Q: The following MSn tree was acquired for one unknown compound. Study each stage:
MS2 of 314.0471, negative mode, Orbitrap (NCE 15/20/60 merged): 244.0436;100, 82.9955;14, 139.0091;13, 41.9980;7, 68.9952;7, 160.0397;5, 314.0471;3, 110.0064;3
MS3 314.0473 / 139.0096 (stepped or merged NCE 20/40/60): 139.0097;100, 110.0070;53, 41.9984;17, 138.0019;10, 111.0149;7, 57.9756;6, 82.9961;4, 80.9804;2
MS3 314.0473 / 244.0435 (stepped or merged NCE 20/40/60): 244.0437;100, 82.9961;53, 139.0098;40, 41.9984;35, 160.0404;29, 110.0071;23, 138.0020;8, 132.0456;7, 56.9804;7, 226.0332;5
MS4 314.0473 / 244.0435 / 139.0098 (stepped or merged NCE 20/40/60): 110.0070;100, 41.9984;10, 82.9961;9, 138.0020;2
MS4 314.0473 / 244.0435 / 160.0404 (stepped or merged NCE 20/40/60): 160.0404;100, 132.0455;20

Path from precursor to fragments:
C14H11F3NO2S-, minus C8H6F3O gives C6H5NOS-
C14H11F3NO2S-, minus CHF3 gives C13H10NO2S-, minus C7H5O gives C6H5NOS-
C14H11F3NO2S-, minus CHF3 gives C13H10NO2S-, minus C4H4S gives C9H6NO2-
Adduct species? [M-H]-. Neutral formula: C14H12F3NO2S. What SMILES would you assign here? O=C(NCC(O)(c1ccccc1)C(F)(F)F)c1ccsc1.
